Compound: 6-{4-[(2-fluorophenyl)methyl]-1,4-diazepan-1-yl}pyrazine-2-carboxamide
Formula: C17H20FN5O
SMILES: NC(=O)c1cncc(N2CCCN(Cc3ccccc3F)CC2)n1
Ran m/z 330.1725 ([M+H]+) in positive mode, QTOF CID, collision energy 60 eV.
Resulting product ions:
+ [≤ 5 %]:
79.029
++ [5–30 %]:
83.029 106.041
+++ [> 30 %]:
109.045
Collision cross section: 171.0
